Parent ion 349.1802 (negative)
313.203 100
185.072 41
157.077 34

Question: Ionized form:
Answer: [M+Cl]-
Question: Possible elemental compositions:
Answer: C18H26N4O (+0.4 ppm), C10H28ClFN8 (-0.5 ppm), C16H31N2O2P (-4.8 ppm), C17H31ClN2O (-5.4 ppm); 14 CHNOPSFCl formulas within 10 ppm
Question: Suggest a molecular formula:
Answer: C18H26N4O
Question: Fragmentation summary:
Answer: 313.203 C18H25N4O-; 185.072 C11H9N2O-; 157.077 C10H9N2-
Question: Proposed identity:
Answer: 1-[3-(1-aminoethyl)piperidin-1-yl]-3-(4-methyl-1H-1,3-benzodiazol-2-yl)propan-1-one
Question: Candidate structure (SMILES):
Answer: Cc1cccc2[nH]c(CCC(=O)N3CCCC(C(C)N)C3)nc12
Question: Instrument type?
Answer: Bruker timsTOF Pro 2
Question: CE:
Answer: stepped 20/40/60 eV
Question: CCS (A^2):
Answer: 185.8
